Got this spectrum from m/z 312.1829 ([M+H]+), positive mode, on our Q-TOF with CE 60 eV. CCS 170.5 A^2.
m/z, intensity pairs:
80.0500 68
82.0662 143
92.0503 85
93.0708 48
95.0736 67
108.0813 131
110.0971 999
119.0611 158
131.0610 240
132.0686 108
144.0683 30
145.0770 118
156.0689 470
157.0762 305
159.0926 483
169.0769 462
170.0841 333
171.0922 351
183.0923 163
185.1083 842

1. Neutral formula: C17H21N5O
2. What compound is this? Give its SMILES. Cc1noc(C(C)N2CCC(c3nc4ccccc4[nH]3)CC2)n1
